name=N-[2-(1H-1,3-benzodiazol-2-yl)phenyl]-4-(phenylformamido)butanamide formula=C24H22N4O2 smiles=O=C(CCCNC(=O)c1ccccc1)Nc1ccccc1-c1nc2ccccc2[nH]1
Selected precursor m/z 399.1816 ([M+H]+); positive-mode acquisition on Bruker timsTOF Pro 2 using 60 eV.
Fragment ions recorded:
BIG PEAKS [> 30 %] at m/z 77.039 105.034 210.103.
MID-SIZE PEAKS [5–30 %] at m/z 92.049.
SMALL PEAKS [≤ 5 %] at m/z 183.092 193.077 194.083 236.083 260.118.
